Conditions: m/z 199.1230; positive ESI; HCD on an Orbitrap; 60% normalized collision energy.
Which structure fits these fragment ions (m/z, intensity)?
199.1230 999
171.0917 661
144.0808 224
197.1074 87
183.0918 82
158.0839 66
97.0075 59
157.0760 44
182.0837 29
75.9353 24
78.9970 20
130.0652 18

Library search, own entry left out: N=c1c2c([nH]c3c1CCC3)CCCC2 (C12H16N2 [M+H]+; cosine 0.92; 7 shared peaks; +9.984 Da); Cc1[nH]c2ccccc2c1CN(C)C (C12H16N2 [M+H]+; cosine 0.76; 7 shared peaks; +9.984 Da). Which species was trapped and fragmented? [M+H]+. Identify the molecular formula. C13H14N2. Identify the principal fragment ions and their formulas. 183.0918 C12H11N2+, 171.0917 C11H11N2+, 158.0839 C10H10N2+, 157.0760 C10H9N2+. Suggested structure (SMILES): Nc1c2c(nc3ccccc13)CCCC2. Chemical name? Tacrine.
